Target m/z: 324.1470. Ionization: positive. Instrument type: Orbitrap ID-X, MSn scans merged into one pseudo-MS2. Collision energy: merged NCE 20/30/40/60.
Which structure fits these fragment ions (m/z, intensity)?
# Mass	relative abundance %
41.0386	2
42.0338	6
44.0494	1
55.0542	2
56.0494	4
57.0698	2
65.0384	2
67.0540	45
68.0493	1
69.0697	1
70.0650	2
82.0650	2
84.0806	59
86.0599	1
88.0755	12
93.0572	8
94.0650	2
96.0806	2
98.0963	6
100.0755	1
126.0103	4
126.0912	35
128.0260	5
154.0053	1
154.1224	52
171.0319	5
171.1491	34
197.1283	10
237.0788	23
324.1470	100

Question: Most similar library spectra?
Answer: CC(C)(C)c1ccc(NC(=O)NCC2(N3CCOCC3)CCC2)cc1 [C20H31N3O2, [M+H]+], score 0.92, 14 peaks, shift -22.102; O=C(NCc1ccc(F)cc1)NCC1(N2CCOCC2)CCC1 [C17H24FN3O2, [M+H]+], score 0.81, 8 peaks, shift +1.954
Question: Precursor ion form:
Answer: [M+H]+
Question: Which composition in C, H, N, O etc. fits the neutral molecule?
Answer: C16H22ClN3O2
Question: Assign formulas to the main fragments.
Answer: 171.1491 C9H19N2O+, 154.1224 C9H16NO+, 126.0912 C7H12NO+, 84.0806 C5H10N+, 67.0540 C5H7+
Question: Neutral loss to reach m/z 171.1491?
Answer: C7H4ClNO
Question: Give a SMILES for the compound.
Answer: O=C(NCC1(N2CCOCC2)CCC1)Nc1ccccc1Cl
